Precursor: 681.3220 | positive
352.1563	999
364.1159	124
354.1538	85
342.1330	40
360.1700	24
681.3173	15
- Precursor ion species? [2M+Na]+
- Exact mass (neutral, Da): 329.1661
- What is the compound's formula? C16H27NO4S
- Determine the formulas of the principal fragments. 352.1563 C16H27NNaO4S+
- Instrument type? Bruker timsTOF Pro 2
- CE: 20 eV
- Collision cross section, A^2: 262.2
